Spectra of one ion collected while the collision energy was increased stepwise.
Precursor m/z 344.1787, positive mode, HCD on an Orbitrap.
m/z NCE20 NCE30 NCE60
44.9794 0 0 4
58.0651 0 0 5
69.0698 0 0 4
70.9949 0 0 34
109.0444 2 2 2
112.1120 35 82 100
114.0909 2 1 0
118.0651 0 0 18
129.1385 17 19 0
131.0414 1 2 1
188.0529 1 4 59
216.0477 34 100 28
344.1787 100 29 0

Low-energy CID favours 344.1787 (C19H26N3OS+), whereas high-energy CID favours 112.1120 (C7H14N+).
In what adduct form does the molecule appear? [M+H]+
Write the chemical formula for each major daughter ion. 216.0477 C12H10NOS+; 188.0529 C11H10NS+; 129.1385 C7H17N2+; 112.1120 C7H14N+
Elemental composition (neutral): C19H25N3OS
Annotation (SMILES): Cc1ccc(-c2nc(CC(=O)NCC3CCN(C)CC3)cs2)cc1
